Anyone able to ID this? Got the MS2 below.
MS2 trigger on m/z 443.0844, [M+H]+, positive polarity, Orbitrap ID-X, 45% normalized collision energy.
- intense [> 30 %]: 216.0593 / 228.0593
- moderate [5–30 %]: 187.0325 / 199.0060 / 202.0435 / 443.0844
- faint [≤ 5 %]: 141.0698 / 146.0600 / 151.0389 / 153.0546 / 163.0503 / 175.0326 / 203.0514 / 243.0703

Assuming [M+H]+, what neutral mass results? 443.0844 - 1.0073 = 442.0771 Da.
Elemental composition C20H18N4O4S2 (+0.4 ppm, RDBE 14), picked from 178 formulas within 5 ppm.
Candidate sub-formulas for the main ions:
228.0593 C12H10N3S+, loss of C8H9NO4S
216.0593 C11H10N3S+, loss of C9H9NO4S
202.0435 C10H8N3S+, loss of C10H11NO4S
199.0060 C8H7O4S+, loss of C12H12N4S
Pieces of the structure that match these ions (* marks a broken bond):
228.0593 *Cc1c(-c2ccccc2)nc2sc(C)nn12
216.0593 *c1c(-c2ccccc2)nc2sc(C)nn12
202.0435 *c1nn2c(*)c(-c3ccccc3)nc2s1
199.0060 *S(=O)(=O)c1ccc2c(c1)OCCO2
What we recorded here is N-({2-METHYL-6-PHENYLIMIDAZO[2,1-B][1,3,4]THIADIAZOL-5-YL}METHYL)-2,3-DIHYDRO-1,4-BENZODIOXINE-6-SULFONAMIDE, with formula C20H18N4O4S2 and SMILES Cc1nn2c(CNS(=O)(=O)c3ccc4c(c3)OCCO4)c(-c3ccccc3)nc2s1.
